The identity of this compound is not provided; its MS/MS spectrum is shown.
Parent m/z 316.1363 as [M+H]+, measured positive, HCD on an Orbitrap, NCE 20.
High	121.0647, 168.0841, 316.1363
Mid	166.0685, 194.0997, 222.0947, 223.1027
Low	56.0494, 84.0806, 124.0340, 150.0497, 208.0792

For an [M+H]+ ion, the uncharged species has mass 316.1363 - 1.0073 = 315.1290 Da.
Elemental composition C18H21NO2S (-0.9 ppm, RDBE 9), picked from 19 formulas within 5 ppm.
Interpreting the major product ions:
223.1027 C12H17NOS+, loss of C6H5O
222.0947 C12H16NOS+, loss of C6H6O
194.0997 C11H16NS+, loss of C7H6O2
168.0841 C9H14NS+, loss of C9H8O2
166.0685 C9H12NS+, loss of C9H10O2
121.0647 C8H9O+, loss of C10H13NOS
These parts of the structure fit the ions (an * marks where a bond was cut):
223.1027 *C(C)C(=O)N1CCC(c2ccsc2)CC1
222.0947 *C(C)C(=O)N1CCC(c2ccsc2)CC1
168.0841 *N1CCC(c2ccsc2)CC1
166.0685 *N1CCC(c2ccsc2)CC1
Compound: C1CN(C(=O)C(C)Oc2ccccc2)CCC1c1ccsc1; Formula: C18H21NO2S
